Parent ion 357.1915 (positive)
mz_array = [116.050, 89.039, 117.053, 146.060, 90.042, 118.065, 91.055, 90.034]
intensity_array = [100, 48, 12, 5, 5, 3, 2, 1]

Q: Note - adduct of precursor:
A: [M+H]+
Q: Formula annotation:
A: C19H24N4O3
Q: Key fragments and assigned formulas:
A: 146.060 C9H8NO+, 116.050 C8H6N+, 89.039 C7H5+
Q: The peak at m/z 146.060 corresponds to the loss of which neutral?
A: C10H17N3O2
Q: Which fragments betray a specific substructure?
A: 91.055 = benzyl/tropylium
Q: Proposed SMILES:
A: COCCn1cc(C2OCCC2NCc2ccc(C#N)cc2OC)cn1
Q: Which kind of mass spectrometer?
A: Bruker timsTOF Pro 2
Q: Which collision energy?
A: 60 eV
Q: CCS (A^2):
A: 188.7
